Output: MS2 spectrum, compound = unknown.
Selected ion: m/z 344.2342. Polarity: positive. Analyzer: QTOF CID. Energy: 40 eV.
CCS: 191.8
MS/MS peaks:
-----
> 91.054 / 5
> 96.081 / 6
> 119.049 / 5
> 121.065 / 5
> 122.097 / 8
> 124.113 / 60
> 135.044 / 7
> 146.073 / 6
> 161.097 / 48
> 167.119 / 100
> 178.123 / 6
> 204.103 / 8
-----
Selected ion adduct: [M+H]+
MolecularFormula: C20H29N3O2
Structural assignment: COc1ccc(C2CCN(C(=O)NC3CCN(C4CC4)CC3)C2)cc1
Compound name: N-(1-cyclopropylpiperidin-4-yl)-3-(4-methoxyphenyl)pyrrolidine-1-carboxamide
